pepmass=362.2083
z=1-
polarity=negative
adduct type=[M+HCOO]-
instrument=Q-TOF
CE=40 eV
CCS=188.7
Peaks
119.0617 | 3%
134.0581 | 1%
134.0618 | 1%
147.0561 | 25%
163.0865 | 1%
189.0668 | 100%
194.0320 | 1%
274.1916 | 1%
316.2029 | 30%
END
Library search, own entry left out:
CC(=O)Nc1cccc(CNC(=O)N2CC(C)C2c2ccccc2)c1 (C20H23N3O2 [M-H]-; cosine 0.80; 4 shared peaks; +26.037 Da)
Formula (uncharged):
C18H27N3O2
Proposed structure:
CC(=O)Nc1cccc(CNC(=O)N(C)C2CCCCCC2)c1
What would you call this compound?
N-[3-({[cycloheptyl(methyl)carbamoyl]amino}methyl)phenyl]acetamide
